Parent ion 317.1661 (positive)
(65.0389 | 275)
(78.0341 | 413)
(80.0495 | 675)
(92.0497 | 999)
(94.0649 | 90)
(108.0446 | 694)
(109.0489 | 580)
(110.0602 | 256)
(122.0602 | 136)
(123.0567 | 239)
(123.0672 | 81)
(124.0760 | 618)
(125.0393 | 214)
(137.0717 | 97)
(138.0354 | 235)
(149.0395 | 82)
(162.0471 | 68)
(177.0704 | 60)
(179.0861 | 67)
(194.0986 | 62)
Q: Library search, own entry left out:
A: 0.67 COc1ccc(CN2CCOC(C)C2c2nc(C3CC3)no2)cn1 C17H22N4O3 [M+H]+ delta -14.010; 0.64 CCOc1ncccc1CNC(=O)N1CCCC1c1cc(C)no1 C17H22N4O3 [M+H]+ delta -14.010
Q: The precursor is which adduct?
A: [M+H]+
Q: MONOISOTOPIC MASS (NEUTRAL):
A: 316.1587
Q: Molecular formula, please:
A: C18H21FN2O2
Q: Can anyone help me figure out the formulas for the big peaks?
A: 124.0760 C7H10NO+; 108.0446 C6H6NO+; 92.0497 C6H6N+; 80.0495 C5H6N+; 78.0341 C5H4N+
Q: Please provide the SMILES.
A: COc1ccc(CNC2CC(C)(C)Oc3cc(F)ccc32)cn1
Q: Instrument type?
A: Bruker timsTOF Pro 2
Q: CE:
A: 60 eV
Q: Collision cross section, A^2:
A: 168.1
